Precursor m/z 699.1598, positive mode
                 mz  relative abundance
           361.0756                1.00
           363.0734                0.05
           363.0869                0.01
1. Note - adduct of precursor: [2M+Na]+
2. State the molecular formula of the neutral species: C16H19ClN2O2S
3. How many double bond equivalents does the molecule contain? 8
4. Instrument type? Bruker timsTOF Pro 2
5. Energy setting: 20/40/60 eV combined
6. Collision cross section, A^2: 267.3
